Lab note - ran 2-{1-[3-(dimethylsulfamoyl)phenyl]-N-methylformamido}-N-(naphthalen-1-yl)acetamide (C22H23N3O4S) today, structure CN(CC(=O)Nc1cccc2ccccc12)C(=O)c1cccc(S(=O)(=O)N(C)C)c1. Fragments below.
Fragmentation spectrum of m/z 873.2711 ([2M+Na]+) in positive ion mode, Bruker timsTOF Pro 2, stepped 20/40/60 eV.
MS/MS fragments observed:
strong (>30%): 448.130 [C22H23N3NaO4S+] 283.074 [C12H15N2O4S+]
medium (5-30%): 212.037 [C9H10NO3S+] 255.078
weak (<5%): 284.067
Collision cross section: 275.7
